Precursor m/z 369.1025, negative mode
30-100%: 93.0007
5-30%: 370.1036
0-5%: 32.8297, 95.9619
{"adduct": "[M-H]-", "formula": "C18H18N4O3S", "fragments": "93.0007 C2H5O2S-", "smiles": "CCS(=O)(=O)c1cccc(C(=O)Nc2cccc(-c3ncn(C)n3)c2)c1", "instrument": "Bruker timsTOF Pro 2", "collision_energy": "40 eV", "ccs": "218.1"}
